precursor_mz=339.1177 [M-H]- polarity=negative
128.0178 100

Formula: C19H20N2O2S
Fragments: 128.0178 C5H6NOS-
Rdbe: 11
Groups: amide; benzene ring; thiazole
Smiles: Cc1ccc2ccccc2c1NC(=O)CCn1c(C)c(C)sc1=O
Name: 3-(4,5-dimethyl-2-oxo-2,3-dihydro-1,3-thiazol-3-yl)-N-(2-methylnaphthalen-1-yl)propanamide
Instrument: Bruker timsTOF Pro 2
Collision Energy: 40 eV
Ccs: 179.1
